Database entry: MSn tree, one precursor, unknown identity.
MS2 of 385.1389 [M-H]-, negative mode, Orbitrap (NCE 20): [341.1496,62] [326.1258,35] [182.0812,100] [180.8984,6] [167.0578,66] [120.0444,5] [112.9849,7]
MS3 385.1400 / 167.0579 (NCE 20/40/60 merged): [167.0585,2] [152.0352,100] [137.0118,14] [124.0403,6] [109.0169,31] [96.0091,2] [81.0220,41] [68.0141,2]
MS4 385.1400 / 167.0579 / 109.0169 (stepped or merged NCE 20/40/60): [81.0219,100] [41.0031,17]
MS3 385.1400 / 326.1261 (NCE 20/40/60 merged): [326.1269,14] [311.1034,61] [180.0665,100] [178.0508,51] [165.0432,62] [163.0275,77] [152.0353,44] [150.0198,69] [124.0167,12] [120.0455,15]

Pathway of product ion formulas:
C20H21N2O6-, minus C12H12NO3 gives C8H9NO3-, minus C3H6O gives C5H3NO2-
C20H21N2O6-, minus C2H3O2 gives C18H18N2O4-
- State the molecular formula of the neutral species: C20H22N2O6
- Assigned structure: COc1cc(N2CC(CNC(=O)c3ccccc3)OC2=O)cc(OC)c1OC
